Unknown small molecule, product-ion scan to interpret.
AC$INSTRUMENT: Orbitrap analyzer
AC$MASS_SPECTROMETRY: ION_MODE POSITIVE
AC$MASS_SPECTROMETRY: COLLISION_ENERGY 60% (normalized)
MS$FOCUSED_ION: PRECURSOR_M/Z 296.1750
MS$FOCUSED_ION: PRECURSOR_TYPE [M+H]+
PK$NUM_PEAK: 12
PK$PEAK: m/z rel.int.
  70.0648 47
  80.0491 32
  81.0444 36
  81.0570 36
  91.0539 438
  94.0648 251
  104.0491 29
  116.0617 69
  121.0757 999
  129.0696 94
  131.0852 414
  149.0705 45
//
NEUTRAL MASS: 295.1685
PRECURSOR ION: C18H22N3O+
FRAGMENTS: 131.0852 C10H11+, 121.0757 C7H9N2+, 91.0539 C7H7+
DIAGNOSTIC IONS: 91.0539 = benzyl/tropylium, 70.0648 = pyrrolinium (proline/pyrrolidine immonium)
FORMULA: C18H21N3O
RDBE: 10
GROUPS: amide; benzene ring; pyrrolidine; pyrazole
SMILES: O=C(C1CCc2[nH]ncc2C1)N1CCCC1c1ccccc1
